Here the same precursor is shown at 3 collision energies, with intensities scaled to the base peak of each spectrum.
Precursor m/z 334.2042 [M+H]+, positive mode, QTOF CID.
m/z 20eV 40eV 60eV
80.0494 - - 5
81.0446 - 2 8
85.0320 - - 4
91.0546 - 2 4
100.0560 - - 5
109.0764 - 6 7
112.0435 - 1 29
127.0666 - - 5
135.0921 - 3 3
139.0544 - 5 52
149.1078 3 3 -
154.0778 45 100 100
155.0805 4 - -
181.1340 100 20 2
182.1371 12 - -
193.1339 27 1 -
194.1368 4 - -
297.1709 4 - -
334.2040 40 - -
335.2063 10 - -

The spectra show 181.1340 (C10H17N2O+) as the strongest signal at low energy, with 154.0778 (C7H9FN3+) taking its place at high energy.
Main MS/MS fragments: 193.1339 C11H17N2O+, 181.1340 C10H17N2O+, 154.0778 C7H9FN3+, 112.0435 C5H5FN2+. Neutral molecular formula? C17H24FN5O. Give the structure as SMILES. Fc1c(CC)ncnc1NCC1CCCOC1c1cnn(CC)c1.
